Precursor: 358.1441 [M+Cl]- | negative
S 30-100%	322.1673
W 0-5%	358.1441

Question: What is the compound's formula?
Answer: C18H21N5O
Question: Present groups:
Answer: amide, benzene ring
Question: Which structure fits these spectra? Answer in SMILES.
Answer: CC(C)CC(C(=O)Nc1cccc(-c2ncn[nH]2)c1)n1cccc1
Question: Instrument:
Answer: Orbitrap ID-X
Question: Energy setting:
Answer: NCE 15
